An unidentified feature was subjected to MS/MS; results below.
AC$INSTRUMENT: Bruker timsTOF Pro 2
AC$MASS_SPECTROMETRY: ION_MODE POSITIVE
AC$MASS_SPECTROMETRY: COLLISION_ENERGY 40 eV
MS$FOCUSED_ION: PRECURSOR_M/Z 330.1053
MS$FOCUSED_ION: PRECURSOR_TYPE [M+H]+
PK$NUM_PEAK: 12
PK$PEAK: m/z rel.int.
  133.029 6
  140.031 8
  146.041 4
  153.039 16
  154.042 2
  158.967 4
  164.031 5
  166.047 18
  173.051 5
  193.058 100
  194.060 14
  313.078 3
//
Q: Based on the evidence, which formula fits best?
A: C17H13F2N3O2
Q: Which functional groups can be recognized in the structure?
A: amide; benzene ring; pyrazole; aryl fluoride
Q: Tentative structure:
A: NC(=O)c1ccccc1OCc1ccn(-c2ccc(F)cc2F)n1
